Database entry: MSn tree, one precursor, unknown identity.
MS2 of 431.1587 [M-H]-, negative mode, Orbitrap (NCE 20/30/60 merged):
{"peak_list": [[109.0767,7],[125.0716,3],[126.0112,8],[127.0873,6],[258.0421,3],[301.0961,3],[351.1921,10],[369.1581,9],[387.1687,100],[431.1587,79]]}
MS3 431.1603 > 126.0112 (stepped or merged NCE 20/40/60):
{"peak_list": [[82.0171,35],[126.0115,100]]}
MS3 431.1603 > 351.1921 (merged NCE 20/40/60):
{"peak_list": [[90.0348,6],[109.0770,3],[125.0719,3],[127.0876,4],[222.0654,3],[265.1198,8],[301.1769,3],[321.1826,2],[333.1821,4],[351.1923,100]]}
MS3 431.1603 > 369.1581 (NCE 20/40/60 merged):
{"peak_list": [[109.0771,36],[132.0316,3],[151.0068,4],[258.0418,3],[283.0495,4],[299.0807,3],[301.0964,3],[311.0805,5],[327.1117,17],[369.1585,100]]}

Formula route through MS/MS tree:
C20H24ClN6O3- -(C14H19N5O3)-> C6H5ClN-
C20H24ClN6O3- -(CHClO2)-> C19H23N6O-
C20H24ClN6O3- -(CH2O3)-> C19H22ClN6-
Which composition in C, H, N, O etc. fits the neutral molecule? C20H25ClN6O3. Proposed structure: CC(C)C(CO)Nc1nc(Nc2ccc(C(=O)O)c(Cl)c2)c2ncn(C(C)C)c2n1. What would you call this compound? Purvalanol B.
